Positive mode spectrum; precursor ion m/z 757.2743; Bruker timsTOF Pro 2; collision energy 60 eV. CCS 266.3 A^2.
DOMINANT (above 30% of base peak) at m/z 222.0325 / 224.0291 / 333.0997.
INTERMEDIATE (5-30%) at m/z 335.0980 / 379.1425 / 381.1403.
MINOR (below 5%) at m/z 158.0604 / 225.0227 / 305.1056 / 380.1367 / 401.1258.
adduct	[2M+H]+
formula	C19H23ClN2O4
smiles	CCOC(=O)C1CCCN(C(=O)c2ccc(Cl)c(N3CCCC3=O)c2)C1
name	ethyl 1-[4-chloro-3-(2-oxopyrrolidin-1-yl)benzoyl]piperidine-3-carboxylate
